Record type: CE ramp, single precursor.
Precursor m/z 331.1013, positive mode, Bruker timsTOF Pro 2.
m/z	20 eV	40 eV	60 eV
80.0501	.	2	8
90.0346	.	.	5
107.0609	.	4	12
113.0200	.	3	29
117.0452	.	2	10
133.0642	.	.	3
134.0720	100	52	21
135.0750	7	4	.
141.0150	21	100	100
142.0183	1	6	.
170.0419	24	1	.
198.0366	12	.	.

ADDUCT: [M+H]+
FRAGMENTS: 198.0366 C9H6F2NO2+, 170.0419 C8H6F2NO+, 141.0150 C7H3F2O+, 113.0200 C6H3F2+
FORMULA: C16H12F2N4O2
SMILES: O=C(CNC(=O)c1ccc(F)cc1F)Nc1ccc2c[nH]nc2c1
